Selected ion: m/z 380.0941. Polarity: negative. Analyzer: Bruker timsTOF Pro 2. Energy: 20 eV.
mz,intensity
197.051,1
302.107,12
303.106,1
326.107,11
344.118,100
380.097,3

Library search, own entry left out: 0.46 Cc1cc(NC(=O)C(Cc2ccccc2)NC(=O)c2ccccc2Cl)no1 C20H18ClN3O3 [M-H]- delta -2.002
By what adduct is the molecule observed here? [M+Cl]-
Which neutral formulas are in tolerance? C18H20ClN3O2 (+0.9 ppm), C15H24Cl2F3N (+2.6 ppm), C13H17F6N3O (-8.4 ppm), C10H21ClFN5O5 (+9.2 ppm), C12H27NO6S2 (-9.5 ppm); 64 CHNOPSFCl formulas within 10 ppm
Which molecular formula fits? C18H20ClN3O2
Which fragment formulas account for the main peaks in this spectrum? 344.118 C18H19ClN3O2-; 326.107 C18H17ClN3O-; 302.107 C16H17ClN3O-
Compound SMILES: Clc1ccc(NC(C)=O)c(NCC(=O)NC(C)c2ccccc2)c1
Name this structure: 2-[(5-chloro-2-acetamidophenyl)amino]-N-(1-phenylethyl)acetamide
